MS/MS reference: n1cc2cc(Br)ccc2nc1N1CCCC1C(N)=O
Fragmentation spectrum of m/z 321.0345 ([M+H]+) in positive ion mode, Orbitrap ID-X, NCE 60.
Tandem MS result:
276.0129=999 273.9973=67 260.9893=107 258.9860=65 246.9862=30 224.9655=84 208.9705=25 96.0439=20
